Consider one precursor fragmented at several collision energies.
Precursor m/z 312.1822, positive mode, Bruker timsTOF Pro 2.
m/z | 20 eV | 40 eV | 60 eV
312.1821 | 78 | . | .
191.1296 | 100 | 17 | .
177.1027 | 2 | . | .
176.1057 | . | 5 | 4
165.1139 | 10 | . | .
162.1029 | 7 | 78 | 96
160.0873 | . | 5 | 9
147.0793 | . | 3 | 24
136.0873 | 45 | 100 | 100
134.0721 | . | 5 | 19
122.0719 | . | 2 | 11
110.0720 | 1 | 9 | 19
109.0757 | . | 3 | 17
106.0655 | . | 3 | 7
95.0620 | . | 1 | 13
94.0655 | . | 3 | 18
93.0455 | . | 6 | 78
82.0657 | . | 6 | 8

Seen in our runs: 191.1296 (C10H15N4+) tops the low-energy scan, 136.0873 (C7H10N3+) tops the high-energy scan.
Adduct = [M+H]+
Formula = C17H21N5O
Smiles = c1(NC(=O)CN2CCN(c3nccc(C)n3)CC2)ccccc1
